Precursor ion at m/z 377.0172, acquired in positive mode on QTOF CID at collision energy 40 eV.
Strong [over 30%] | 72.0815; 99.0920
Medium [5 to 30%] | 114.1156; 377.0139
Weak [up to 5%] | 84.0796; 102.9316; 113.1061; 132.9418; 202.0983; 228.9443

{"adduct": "[M+H]+", "formula": "C13H17BrN2O4S", "smiles": "CCN1CCN(S(=O)(=O)c2ccc(C(=O)O)cc2Br)CC1", "name": "3-bromo-4-[(4-ethylpiperazin-1-yl)sulfonyl]benzoic acid"}
